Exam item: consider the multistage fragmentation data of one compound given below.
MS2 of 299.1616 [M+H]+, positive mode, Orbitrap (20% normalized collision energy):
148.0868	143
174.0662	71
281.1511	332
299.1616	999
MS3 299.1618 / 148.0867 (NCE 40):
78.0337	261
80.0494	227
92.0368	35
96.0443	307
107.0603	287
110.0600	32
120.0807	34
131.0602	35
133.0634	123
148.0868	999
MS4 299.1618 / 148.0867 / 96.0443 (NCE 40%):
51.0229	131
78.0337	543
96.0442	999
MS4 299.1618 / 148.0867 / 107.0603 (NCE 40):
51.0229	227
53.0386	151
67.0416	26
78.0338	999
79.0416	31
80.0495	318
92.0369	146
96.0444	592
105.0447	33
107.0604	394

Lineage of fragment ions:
C15H19N6O+, minus C7H9N3O gives C8H10N3+, minus C2H3N gives C6H7N2+
Write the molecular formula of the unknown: C15H18N6O
Identify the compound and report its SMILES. Cc1nn(C)c2ncc(C(=O)Nc3cc(C(C)C)[nH]n3)cc12
